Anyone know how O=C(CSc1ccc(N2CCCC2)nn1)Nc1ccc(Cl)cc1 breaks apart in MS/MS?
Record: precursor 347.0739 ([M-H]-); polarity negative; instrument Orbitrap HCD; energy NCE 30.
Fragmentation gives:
abundant at m/z 289.097 / 273.090 / 220.054 / 194.075 / 180.059 / 126.011.
less abundant at m/z 347.074 / 182.967 / 168.045 / 142.972 / 120.045.
